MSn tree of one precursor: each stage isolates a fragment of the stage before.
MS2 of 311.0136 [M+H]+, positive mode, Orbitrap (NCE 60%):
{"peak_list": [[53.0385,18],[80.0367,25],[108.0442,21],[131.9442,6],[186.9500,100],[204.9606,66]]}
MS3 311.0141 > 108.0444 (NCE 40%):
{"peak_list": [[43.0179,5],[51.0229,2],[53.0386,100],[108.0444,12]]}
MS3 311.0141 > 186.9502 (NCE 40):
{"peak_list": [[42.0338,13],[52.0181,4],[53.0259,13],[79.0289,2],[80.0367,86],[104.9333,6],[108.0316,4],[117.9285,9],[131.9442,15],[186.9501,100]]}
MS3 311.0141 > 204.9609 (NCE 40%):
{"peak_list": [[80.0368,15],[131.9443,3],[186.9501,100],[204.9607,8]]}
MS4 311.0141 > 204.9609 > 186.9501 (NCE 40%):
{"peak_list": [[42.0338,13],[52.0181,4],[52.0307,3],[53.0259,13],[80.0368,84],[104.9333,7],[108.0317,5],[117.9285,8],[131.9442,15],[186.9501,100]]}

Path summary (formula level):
C11H12BrN4O2+ -(C5H6BrN3O)-> C6H6NO+
C11H12BrN4O2+ -(C6H8N2O)-> C5H4BrN2O+
Question: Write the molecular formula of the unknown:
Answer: C11H11BrN4O2
Question: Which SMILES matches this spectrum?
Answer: Cc1ccc(C=NNC(=O)c2c(Br)cnn2C)o1
